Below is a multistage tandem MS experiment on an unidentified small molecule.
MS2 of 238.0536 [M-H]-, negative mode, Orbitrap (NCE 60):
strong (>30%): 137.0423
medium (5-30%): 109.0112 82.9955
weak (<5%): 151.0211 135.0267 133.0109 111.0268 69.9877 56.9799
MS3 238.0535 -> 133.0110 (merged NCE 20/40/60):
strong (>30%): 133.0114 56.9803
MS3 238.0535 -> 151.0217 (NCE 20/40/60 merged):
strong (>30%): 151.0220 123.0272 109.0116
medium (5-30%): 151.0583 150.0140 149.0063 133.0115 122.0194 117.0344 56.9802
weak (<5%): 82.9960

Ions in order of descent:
C11H12NO3S- -(C3H7NO3)-> C8H5S-
C11H12NO3S- -(C3H5NO2)-> C8H7OS-
What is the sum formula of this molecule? C11H13NO3S. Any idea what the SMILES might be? C1CCc2sc(C(=O)NCC(=O)O)cc2C1. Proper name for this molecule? 2-(4,5,6,7-tetrahydro-1-benzothiophen-2-ylformamido)acetic acid.
